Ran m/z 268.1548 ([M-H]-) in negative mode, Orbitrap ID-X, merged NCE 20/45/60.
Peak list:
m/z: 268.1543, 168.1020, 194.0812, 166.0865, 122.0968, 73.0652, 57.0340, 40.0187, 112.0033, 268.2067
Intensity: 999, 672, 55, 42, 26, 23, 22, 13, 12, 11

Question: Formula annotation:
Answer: C14H23NO4
Question: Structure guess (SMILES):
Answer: CC(C)(C)OC(=O)N1C(C(=O)O)CC2CCCCC21
